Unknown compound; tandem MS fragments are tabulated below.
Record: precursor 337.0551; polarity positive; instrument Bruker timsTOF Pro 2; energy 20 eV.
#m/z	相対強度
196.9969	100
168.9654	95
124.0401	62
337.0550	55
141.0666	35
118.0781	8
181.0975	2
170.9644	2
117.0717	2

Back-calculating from [M+H]+, 337.0551 - 1.0073 yields a neutral mass of 336.0478 Da.
Elemental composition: C15H17BrN2O2, +1.4 ppm, RDBE 8.
Top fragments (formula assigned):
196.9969 C9H10Br+, loss of C6H8N2O2
168.9654 C7H6Br+, loss of C8H12N2O2
141.0666 C6H9N2O2+, loss of C9H9Br
124.0401 C6H6NO2+, loss of C9H12BrN
118.0781 C9H10+, loss of C6H8BrN2O2
Solution: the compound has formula C15H17BrN2O2 and SMILES CCc1ocnc1C(=O)NCC(C)c1ccc(Br)cc1.
